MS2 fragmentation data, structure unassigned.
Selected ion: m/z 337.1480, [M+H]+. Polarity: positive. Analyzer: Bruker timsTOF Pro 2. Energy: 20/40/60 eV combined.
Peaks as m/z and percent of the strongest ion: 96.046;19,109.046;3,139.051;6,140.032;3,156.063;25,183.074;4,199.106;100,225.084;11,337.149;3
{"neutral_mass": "336.1398", "precursor_ion": "C16H19F2N4O2+", "formula": "C16H18F2N4O2", "rdbe": "9", "groups": "aniline nitrogen, urea, benzene ring, piperazine, aryl fluoride", "smiles": "Cc1ocnc1CNC(=O)N1CCN(c2cc(F)ccc2F)CC1"}
